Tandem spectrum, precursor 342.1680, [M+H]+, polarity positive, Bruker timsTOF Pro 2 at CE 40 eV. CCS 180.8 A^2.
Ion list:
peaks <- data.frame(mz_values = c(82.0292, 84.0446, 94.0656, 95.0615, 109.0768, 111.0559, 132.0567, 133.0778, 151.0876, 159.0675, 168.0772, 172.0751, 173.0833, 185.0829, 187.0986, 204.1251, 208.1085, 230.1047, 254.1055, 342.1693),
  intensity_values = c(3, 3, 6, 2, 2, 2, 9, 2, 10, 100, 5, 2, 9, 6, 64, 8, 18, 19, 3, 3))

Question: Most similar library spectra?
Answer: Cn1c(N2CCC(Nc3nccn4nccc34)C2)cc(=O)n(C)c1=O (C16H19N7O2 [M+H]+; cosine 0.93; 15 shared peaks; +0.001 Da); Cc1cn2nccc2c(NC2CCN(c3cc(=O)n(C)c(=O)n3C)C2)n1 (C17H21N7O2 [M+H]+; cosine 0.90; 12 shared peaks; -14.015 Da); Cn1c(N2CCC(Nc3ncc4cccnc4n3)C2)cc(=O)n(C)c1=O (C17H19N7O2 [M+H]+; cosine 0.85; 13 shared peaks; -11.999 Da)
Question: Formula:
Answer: C16H19N7O2
Question: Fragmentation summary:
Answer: 208.1085 C10H14N3O2+, 204.1251 C10H14N5+, 187.0986 C10H11N4+, 185.0829 C10H9N4+, 173.0833 C9H9N4+, 168.0772 C7H10N3O2+, 159.0675 C8H7N4+, 132.0567 C7H6N3+
Question: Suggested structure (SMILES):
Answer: Cn1c(N2CCC(Nc3ncnn4cccc34)C2)cc(=O)n(C)c1=O
